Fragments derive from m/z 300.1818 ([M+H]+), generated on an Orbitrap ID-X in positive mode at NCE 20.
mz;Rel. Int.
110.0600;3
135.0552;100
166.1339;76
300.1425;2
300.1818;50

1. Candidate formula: C16H21N5O
2. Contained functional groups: urea, pyridine, pyrrolidine, pyrazole
3. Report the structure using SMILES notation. Cc1cc(NC(=O)N2CCC(Cc3cnn(C)c3)C2)ccn1
